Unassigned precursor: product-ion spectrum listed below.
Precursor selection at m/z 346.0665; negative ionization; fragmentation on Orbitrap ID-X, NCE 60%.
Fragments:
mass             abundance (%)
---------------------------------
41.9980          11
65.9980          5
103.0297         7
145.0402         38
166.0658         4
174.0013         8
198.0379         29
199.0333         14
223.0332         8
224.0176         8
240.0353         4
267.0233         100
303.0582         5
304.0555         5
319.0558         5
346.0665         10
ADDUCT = [M-H]-
NEUTRAL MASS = 347.0728
PRECURSOR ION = C19H12N3O2S-
FRAGMENTS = 267.0233 C14H7N2O2S-; 224.0176 C13H6NOS-; 223.0332 C13H7N2S-; 198.0379 C12H8NS-; 41.9980 CNO-
DIAGNOSTIC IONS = 41.9980 = cyanate
FORMULA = C19H13N3O2S
RDBE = 15
GROUPS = amide, phenol, benzene ring, pyridine, thiazole
SMILES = O=C(Nc1ccc(-c2nc3ccccc3s2)c(O)c1)c1cccnc1
